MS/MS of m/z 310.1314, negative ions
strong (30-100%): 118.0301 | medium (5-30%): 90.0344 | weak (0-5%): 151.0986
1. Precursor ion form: [M-H]-
2. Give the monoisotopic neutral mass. 311.1382
3. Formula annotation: C16H17N5O2
4. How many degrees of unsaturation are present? 11
5. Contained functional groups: amide, nitrile, benzene ring, piperidine
6. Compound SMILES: c1cccc(OCC(=O)N2CCCCC2c2nc[nH]n2)c1C#N
7. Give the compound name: 2-{2-oxo-2-[2-(1H-1,2,4-triazol-3-yl)piperidin-1-yl]ethoxy}benzonitrile
8. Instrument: Bruker timsTOF Pro 2
9. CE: 60 eV
10. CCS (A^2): 173.6
